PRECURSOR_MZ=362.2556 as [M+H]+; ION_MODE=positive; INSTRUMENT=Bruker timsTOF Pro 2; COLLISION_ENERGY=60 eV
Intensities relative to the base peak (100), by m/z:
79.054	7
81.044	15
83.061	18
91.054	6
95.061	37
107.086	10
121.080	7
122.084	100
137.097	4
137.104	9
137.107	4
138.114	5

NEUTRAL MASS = 361.2478
FORMULA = C19H31N5O2
RDBE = 7
SMILES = N(Cc1c[nH]nc1C(C)(C)C)C(c1nc(C(C)C)no1)C1CCOCC1
